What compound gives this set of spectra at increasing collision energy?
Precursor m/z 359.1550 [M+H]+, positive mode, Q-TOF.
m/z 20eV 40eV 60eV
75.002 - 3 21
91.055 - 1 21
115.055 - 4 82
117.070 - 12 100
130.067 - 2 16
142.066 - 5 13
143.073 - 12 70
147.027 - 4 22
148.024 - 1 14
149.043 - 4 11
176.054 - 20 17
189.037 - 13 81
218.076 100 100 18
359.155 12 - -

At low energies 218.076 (C11H12N3S+) dominates the spectrum; 117.070 (C9H9+) does so at high energies.
Q: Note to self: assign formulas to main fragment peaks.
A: 218.076 C11H12N3S+; 117.070 C9H9+; 115.055 C9H7+; 91.055 C7H7+
Q: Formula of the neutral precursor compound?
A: C18H22N4O2S
Q: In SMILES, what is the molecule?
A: CC(C)(C)C(=O)NCC(=O)Nc1nnc(C2(c3ccccc3)CC2)s1
